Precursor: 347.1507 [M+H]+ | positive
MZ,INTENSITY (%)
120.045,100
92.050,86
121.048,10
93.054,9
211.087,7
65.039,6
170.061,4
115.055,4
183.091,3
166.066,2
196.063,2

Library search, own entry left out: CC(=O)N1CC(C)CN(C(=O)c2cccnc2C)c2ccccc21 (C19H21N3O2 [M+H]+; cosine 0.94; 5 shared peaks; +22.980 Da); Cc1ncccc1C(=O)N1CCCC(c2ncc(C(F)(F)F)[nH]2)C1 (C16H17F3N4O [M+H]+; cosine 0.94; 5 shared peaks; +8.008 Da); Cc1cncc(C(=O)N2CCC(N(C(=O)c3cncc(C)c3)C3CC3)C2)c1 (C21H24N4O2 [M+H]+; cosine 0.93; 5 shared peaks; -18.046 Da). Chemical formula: C20H18N4O2. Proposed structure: Cc1ncccc1C(=O)Nc1cccc(C(=O)NCc2ccccn2)c1. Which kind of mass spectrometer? Bruker timsTOF Pro 2. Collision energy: 60 eV. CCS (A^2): 194.7.
